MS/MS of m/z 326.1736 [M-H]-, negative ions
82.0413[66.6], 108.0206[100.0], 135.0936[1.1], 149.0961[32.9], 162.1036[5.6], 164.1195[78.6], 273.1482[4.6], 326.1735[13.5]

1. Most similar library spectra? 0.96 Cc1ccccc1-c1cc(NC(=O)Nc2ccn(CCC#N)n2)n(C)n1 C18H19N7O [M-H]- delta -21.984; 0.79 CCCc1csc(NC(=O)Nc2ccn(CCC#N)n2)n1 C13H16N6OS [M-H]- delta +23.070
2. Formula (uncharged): C16H21N7O
3. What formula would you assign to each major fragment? 273.1482 C13H17N6O-; 164.1195 C9H14N3-; 162.1036 C9H12N3-; 108.0206 C4H2N3O-; 82.0413 C3H4N3-
4. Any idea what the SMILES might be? Cn1nc(C2CCCC2)cc1NC(=O)Nc1ccn(CCC#N)n1
5. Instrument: Bruker timsTOF Pro 2
6. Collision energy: stepped 20/40/60 eV
7. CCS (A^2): 205.8
